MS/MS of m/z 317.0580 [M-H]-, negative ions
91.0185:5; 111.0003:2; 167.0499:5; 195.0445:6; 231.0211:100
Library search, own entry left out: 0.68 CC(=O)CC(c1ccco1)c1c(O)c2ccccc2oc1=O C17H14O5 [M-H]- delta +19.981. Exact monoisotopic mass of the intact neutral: 318.0659. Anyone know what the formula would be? C17H15ClO4. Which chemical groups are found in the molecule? carboxylic acid; ketone; benzene ring; aryl chloride. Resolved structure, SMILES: c1(Cl)ccc(C(=O)c2ccc(OC(C)(C)C(=O)O)cc2)cc1. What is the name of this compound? Fenofibric acid. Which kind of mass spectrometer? Orbitrap ID-X. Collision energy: NCE 60.
